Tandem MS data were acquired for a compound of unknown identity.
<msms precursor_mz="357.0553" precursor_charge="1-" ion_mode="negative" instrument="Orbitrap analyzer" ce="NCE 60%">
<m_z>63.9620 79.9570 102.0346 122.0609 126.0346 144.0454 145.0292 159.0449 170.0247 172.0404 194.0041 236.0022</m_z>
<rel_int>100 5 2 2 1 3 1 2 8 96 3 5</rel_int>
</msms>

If [M-H]- is correct, the neutral compound is 357.0553 + 1.0073 = 358.0626 Da.
Of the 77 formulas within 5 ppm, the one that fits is C17H14N2O5S (+0.7 ppm, RDBE 12).
The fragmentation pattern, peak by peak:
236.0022 C10H6NO4S-, loss of C7H7NO
194.0041 C9H6O3S-, loss of C8H7N2O2
79.9570 O3S-, loss of C17H13N2O2; SO3 radical anion
63.9620 O2S-, loss of C17H13N2O3
Fragment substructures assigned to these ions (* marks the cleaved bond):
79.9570 *S(=O)(=O)O
Matched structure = Calmagite, C17H14N2O5S, Cc1ccc(O)c(N=Nc2c(O)cc(S(=O)(=O)O)c3ccccc23)c1
Chemical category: Naphthalenes / Naphthalene sulfonic acids and derivatives
